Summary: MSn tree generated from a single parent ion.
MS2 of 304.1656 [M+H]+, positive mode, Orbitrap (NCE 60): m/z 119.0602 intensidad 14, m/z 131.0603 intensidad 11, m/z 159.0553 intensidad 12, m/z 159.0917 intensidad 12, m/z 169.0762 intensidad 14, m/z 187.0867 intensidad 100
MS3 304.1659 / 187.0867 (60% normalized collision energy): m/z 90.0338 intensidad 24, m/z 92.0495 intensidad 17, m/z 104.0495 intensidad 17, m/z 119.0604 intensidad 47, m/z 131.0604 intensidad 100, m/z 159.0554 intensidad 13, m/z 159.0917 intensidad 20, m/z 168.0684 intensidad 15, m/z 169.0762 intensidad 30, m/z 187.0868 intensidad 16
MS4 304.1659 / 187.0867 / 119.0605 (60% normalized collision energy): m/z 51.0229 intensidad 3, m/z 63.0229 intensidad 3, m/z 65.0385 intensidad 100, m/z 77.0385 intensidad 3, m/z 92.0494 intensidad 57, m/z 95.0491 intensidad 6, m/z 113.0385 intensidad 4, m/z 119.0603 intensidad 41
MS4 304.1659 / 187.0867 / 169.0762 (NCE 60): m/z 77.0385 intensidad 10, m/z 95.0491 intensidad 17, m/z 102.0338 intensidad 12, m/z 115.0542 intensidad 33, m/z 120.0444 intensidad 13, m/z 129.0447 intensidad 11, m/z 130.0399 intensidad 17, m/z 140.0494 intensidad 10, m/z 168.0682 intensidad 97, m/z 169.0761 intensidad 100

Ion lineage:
C16H22N3O3+, minus C5H11NO2 gives C11H11N2O+, minus C4H4O gives C7H7N2+
C16H22N3O3+, minus C5H11NO2 gives C11H11N2O+, minus H2O gives C11H9N2+
Question: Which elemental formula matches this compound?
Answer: C16H21N3O3
Question: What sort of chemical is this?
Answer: Diazanaphthalenes / Benzodiazines
Question: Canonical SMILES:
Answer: CCCn1c(=O)c(CCCOC(=O)NC)nc2ccccc21
Question: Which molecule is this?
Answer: Bamaquimast
